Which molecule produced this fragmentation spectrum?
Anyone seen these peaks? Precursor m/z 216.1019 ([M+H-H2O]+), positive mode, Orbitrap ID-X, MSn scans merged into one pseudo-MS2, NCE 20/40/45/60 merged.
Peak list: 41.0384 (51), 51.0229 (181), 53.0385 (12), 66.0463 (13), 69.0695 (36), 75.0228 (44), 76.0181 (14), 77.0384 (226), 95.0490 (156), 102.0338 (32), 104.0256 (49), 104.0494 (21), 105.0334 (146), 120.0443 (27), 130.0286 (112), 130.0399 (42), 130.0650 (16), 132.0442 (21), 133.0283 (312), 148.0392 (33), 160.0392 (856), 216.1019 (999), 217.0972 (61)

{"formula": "C13H15NO3", "smiles": "O=C(O)c1ccccc1C(=O)N1CCCCC1"}
